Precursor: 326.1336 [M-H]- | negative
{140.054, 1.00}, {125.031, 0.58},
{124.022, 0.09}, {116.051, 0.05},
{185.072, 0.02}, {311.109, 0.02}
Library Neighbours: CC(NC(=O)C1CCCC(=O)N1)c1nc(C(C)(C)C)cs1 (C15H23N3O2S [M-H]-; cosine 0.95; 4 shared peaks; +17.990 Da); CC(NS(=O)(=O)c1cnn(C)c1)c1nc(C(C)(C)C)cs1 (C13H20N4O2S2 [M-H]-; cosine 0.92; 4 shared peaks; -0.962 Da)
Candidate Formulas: C18H21N3OS (+1.0 ppm), C8H19F2N9OS (+2.3 ppm), C15H22ClF4N (+9.7 ppm); 41 CHNOPSFCl formulas within 10 ppm
Formula: C18H21N3OS
Smiles: CC(NC(=O)c1cccc(CC#N)c1)c1nc(C(C)(C)C)cs1
Instrument: Bruker timsTOF Pro 2
Collision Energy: 40 eV
Ccs: 191.3
